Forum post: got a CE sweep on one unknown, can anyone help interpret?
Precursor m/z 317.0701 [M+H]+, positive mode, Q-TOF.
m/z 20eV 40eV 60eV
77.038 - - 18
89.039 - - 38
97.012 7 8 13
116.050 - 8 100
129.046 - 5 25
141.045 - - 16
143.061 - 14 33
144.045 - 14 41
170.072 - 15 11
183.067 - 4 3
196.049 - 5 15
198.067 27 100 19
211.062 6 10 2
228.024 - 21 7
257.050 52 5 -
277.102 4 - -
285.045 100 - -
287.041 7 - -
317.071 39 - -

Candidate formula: C14H12N4O3S. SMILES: COC(=O)CSc1nc2c(cnn2-c2ccccc2)c(=O)[nH]1.
